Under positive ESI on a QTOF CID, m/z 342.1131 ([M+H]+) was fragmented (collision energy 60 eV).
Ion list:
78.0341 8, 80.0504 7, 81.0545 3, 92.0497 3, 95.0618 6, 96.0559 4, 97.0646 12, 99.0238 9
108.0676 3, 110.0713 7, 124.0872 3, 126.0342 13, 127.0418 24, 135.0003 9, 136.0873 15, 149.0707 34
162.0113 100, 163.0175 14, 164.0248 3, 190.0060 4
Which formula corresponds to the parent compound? C17H16ClN5O
Elucidated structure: c1cc(Cl)cc2nccc(C(=O)NC3CCc4nc(C)nn4C3)c12
